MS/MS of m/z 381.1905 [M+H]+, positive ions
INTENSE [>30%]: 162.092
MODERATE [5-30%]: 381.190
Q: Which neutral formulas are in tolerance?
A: C19H23F3N4O (+2.2 ppm), C15H30FN4O2PS (+5.6 ppm), C16H24N6O5 (+6.3 ppm), C9H27ClF2N10S (+9.1 ppm), C17H31ClFN2O2P (+9.6 ppm); 73 CHNOPSFCl formulas within 10 ppm
Q: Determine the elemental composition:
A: C19H23F3N4O
Q: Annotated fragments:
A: 162.092 C10H12NO+
Q: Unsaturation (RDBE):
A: 9
Q: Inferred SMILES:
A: CN(C)Cc1ccccc1C(=O)N1CCCC(c2ncc(C(F)(F)F)[nH]2)C1
Q: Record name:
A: dimethyl[(2-{3-[5-(trifluoromethyl)-1H-imidazol-2-yl]piperidine-1-carbonyl}phenyl)methyl]amine
Q: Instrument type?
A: Bruker timsTOF Pro 2
Q: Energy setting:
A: 20 eV
Q: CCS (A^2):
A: 178.6
